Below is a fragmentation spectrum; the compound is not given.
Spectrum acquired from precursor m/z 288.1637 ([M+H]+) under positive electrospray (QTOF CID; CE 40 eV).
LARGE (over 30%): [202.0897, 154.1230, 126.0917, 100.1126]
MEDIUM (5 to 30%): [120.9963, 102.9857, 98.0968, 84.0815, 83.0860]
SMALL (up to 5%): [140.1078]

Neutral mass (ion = [M+H]+): 288.1637 - 1.0073 = 287.1564 Da.
Exam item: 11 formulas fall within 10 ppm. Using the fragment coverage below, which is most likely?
C12H19F2N5O +2.3 ppm, 90%
C14H25NO3S +3.2 ppm, 100%
C15H18FN5 +6.3 ppm, 90%
The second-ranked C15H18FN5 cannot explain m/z 102.9857, whereas C14H25NO3S assigns it as C3H3O2S+.
Highest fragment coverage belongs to C14H25NO3S, which deviates by +3.2 ppm and has RDBE 3.
Fragment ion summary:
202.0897 C9H16NO2S+, loss of C5H10O
154.1230 C9H16NO+, loss of C5H10O2S
126.0917 C7H12NO+, loss of C7H14O2S
120.9963 C3H5O3S+, loss of C11H21N
102.9857 C3H3O2S+, loss of C11H23NO
100.1126 C6H14N+, loss of C8H12O3S
98.0968 C6H12N+, loss of C8H14O3S
Correct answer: CC1CCCN(C(=O)CCS(=O)(=O)C2CCCC2)C1 with formula C14H25NO3S
